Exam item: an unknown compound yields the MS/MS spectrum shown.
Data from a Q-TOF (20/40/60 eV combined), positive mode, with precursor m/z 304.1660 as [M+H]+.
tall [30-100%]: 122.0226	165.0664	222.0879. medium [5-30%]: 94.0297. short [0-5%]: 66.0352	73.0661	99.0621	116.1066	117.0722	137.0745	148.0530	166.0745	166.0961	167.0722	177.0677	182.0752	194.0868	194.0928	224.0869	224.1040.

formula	C16H21N3O3
groups	amide; lactam; pyridine; piperazine
smiles	O=C1CN(C(=O)c2ccnc(OC3CCCCC3)c2)CCN1
